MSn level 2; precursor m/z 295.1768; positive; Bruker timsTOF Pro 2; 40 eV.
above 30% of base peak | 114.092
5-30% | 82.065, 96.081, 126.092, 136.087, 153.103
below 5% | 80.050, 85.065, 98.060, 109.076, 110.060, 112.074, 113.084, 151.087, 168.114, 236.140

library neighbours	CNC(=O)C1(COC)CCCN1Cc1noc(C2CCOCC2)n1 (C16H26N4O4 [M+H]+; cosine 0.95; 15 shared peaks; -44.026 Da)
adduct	[M+H]+
neutral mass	294.1692
candidate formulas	C14H22N4O3 (+1.1 ppm), C12H24F2N4S (+1.9 ppm), C12H27N2O4P (-4.5 ppm), C13H27ClN2O3 (-5.1 ppm), C14H25ClF2N2 (+7.1 ppm); 13 CHNOPSFCl formulas within 10 ppm
formula	C14H22N4O3
fragments	136.087 C7H10N3+, 126.092 C7H12NO+, 114.092 C6H12NO+, 96.081 C6H10N+, 82.065 C5H8N+
smiles	CNC(=O)C1(COC)CCCN1Cc1noc(C2CC2)n1
